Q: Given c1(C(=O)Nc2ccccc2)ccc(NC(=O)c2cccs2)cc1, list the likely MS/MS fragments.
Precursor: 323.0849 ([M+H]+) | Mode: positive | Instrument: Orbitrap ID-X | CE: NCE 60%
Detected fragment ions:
mzs = np.array([107.060,110.990,121.028,230.027])
intensities = np.array([2,100,35,5])
ann = ["C6H7N2+","C5H3OS+","","C12H8NO2S+"]
